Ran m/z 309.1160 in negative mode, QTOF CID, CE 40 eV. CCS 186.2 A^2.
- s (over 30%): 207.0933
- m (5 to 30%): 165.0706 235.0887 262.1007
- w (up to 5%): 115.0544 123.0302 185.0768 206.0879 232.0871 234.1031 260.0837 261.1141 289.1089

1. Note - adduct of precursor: [M-H]-
2. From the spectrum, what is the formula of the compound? C17H15FN4O
3. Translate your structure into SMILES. c1(-c2ccc(C(=O)NCc3nnc[nH]3)c(F)c2)ccc(C)cc1
